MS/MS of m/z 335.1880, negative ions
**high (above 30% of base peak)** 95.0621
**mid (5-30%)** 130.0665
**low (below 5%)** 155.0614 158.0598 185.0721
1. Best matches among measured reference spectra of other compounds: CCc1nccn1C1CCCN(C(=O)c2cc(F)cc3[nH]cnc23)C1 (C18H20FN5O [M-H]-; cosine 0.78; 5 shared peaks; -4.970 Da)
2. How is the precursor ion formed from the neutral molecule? [M-H]-
3. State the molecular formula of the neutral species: C20H24N4O
4. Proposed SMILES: Cc1cc(C)n(C2CCCN(C(=O)c3c(C)[nH]c4ccccc34)C2)n1
5. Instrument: Bruker timsTOF Pro 2
6. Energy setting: 60 eV
7. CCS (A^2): 185.1
